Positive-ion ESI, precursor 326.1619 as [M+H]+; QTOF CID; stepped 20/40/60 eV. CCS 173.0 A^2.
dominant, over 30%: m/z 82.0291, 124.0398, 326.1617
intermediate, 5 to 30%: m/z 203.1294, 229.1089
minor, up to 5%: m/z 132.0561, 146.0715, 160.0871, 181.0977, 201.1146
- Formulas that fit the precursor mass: C17H19N5O2 (+2.3 ppm), C11H21F2N5O4 (-4.7 ppm), C10H24FN7S2 (+8.5 ppm), C15H29Cl2NO2 (-9.0 ppm); 31 CHNOPSFCl formulas within 10 ppm
- Empirical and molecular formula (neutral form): C17H19N5O2
- Deduced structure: Cc1noc(C)c1C(=O)N1CCCN(c2ncccc2C#N)CC1
- Compound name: 2-[4-(3,5-dimethyl-1,2-oxazole-4-carbonyl)-1,4-diazepan-1-yl]pyridine-3-carbonitrile
